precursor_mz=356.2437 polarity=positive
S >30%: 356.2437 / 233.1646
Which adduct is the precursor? [M+H]+
neutral_monoisotopic_mass: 355.2372
Identify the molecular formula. C20H29N5O
What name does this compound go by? N-{1-[(4-methoxy-3,5-dimethylpyridin-2-yl)methyl]piperidin-3-yl}-N,5-dimethylpyrimidin-2-amine
Proposed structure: COc1c(C)cnc(CN2CCCC(N(C)c3ncc(C)cn3)C2)c1C
Instrument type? Orbitrap ID-X
Collision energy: 20% (normalized)
